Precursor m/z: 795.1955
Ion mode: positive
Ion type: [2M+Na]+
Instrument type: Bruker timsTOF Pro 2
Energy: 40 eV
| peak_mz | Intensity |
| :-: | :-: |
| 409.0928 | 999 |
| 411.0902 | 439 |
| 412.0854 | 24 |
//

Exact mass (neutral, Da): 386.1033. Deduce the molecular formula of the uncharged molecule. C20H19ClN2O4. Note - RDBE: 12.
